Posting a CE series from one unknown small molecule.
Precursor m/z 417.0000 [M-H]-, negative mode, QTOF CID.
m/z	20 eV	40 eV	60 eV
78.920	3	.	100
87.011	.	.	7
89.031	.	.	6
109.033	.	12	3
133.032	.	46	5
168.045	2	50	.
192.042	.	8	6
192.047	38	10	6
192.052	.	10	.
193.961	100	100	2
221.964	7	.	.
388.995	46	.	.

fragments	109.033 C6H4FN-; 78.920 Br-
formula	C17H12BrFN4O3
smiles	COC(=O)c1cc(NC(=O)c2cn(-c3cccc(Br)c3)nn2)ccc1F
